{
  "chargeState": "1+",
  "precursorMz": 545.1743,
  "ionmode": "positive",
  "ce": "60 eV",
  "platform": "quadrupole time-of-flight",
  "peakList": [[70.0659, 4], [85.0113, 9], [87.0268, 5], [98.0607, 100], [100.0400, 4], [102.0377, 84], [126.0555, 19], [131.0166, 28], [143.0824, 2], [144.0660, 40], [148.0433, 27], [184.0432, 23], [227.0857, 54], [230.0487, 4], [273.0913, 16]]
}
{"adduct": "[2M+H]+", "neutral_mass": "272.0831", "diagnostic_ions": "70.0659 = pyrrolinium (proline/pyrrolidine immonium)", "formula": "C11H16N2O4S", "rdbe": "5", "groups": "carboxylic acid; amide; lactam; thioether", "smiles": "CN1CC(C(=O)NC2(C(=O)O)CCSC2)CC1=O"}
